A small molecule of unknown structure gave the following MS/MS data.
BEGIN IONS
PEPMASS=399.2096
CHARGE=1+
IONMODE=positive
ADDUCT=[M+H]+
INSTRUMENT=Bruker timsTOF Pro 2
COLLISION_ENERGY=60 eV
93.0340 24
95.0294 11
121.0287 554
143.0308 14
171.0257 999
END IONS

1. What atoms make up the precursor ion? C20H29F2N2O4+
2. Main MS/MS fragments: 171.0257 C8H5F2O2+, 121.0287 C7H5O2+
3. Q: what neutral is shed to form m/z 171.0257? C12H24N2O2
4. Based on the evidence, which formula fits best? C20H28F2N2O4
5. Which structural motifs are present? ester, amide, tertiary amine, benzene ring, piperidine
6. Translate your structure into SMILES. CN(CC(=O)OC(C)(C)C)C1CCN(C(=O)c2ccc(OC(F)F)cc2)CC1
